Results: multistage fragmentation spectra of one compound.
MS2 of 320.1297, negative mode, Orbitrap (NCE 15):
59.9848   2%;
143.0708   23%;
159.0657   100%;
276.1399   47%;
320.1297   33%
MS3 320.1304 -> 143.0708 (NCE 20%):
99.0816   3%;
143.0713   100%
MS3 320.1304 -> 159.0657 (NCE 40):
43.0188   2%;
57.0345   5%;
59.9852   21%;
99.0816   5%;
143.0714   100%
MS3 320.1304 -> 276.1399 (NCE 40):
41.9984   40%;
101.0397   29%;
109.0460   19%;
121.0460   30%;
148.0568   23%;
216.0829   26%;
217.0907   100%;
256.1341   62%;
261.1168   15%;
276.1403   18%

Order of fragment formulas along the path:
C17H19FNO4- -(CO2)-> C16H19FNO2-
Adduct: [M-H]-
Formula: C17H20FNO4
Smiles: c1c2c(cc(F)c1C(=O)O)CCN(C(=O)C1(C)CCCOC1)C2
